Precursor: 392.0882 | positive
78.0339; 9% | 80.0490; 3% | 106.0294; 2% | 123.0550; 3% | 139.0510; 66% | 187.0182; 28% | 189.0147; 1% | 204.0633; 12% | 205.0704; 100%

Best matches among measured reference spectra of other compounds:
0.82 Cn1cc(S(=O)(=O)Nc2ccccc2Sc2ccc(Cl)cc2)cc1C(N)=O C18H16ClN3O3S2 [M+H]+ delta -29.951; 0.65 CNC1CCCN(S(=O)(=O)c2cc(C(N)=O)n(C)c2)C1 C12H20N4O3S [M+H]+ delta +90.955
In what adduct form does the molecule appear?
[M+H]+
Molecule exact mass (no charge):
391.0802
Which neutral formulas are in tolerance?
C14H19Cl2N5O4 (-1.2 ppm), C18H15F2N3O3S (+1.8 ppm), C12H24Cl2N3O5P (-5.5 ppm); 169 CHNOPSFCl formulas within 10 ppm
Proposed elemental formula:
C18H15F2N3O3S
Peak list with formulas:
204.0633 C12H8F2N+, 123.0550 C6H7N2O+, 78.0339 C5H4N+
SMILES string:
Cn1cc(S(=O)(=O)Nc2ccc(F)cc2-c2ccc(F)cc2)cc1C(N)=O
So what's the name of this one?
4-({4',5-difluoro-[1,1'-biphenyl]-2-yl}sulfamoyl)-1-methyl-1H-pyrrole-2-carboxamide
Which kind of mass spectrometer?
Bruker timsTOF Pro 2
Energy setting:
40 eV
Collision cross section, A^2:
179.3
